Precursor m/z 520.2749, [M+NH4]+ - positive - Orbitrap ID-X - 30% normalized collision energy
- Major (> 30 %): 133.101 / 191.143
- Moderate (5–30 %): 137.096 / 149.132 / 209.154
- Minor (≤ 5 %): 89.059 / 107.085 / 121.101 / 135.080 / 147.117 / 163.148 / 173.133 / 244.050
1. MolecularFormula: C24H38O11
2. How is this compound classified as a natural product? Terpenoids / Apocarotenoids
3. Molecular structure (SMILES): CC1=CC(=O)CC(C)(C)C1C=CC(C)OC1OC(CO)C(O)C(O)C1OC1OCC(O)(CO)C1O
4. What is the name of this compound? Salvionoside B
5. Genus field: Trifolium
